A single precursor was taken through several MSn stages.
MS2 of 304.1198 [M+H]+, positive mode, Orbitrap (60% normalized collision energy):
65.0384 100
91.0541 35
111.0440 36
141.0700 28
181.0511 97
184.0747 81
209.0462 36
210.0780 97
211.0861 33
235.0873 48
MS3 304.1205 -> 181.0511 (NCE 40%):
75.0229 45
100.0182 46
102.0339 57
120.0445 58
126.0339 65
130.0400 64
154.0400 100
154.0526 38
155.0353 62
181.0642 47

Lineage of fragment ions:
C17H14N5O+ -(C7H9NO)-> C10H5N4+
From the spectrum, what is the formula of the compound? C17H13N5O. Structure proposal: Nc1ncnc2n[nH]c(-c3ccc(Oc4ccccc4)cc3)c12.
